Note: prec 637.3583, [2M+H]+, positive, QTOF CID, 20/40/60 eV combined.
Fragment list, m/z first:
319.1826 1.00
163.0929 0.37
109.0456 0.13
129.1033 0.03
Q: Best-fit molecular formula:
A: C18H23FN2O2
Q: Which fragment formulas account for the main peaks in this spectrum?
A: 129.1033 C6H13N2O+
Q: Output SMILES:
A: CC1CN(C(=O)C2(Cc3cccc(F)c3)CCC2)CC1C(N)=O
